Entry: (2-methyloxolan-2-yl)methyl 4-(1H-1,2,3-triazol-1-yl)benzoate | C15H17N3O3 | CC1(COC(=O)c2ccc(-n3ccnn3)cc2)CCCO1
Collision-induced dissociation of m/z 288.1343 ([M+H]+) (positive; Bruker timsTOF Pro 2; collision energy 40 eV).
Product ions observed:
moz: 77.0386; int: 3; ann: C6H5+
moz: 78.0465; int: 9; ann: C6H6+
moz: 91.0543; int: 17; ann: C7H7+
moz: 105.0340; int: 4; ann: C7H5O+
moz: 116.0499; int: 4
moz: 117.0575; int: 11
moz: 148.0398; int: 5
moz: 190.0619; int: 100; ann: C9H8N3O2+
Collision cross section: 179.0
